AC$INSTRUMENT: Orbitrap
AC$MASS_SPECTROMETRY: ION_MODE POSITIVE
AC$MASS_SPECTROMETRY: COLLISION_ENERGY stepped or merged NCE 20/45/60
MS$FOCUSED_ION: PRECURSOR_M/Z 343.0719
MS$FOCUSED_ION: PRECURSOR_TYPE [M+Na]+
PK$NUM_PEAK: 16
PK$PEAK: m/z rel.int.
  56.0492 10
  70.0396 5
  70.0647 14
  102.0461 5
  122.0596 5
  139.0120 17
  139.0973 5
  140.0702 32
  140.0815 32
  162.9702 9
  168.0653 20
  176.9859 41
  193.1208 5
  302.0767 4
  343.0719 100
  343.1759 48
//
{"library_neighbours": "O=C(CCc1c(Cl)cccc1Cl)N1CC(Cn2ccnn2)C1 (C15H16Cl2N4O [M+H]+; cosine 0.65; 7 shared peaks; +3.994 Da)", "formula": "C15H16N2O4S", "fragments": "102.0461 C8H6+, 56.0492 C3H6N+", "rdbe": "9", "smiles": "Cc1ccc(N2CCCS2(=O)=O)cc1NC(=O)c1ccco1"}
